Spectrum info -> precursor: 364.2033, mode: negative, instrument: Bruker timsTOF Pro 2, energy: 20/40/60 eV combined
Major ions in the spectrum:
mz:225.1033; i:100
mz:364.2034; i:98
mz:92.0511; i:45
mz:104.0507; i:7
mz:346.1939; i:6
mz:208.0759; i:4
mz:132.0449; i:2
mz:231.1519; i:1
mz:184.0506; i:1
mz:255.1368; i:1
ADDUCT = [M-H]-
FORMULA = C22H27N3O2
SMILES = O=C(CN1CCCCCC1)Nc1ccccc1C(=O)NCc1ccccc1
